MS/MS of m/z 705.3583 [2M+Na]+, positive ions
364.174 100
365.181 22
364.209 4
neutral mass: 341.1852
formula: C18H23N5O2
precursor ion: C36H46N10NaO4+
instrument: Bruker timsTOF Pro 2
collision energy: 60 eV
ccs: 287.1
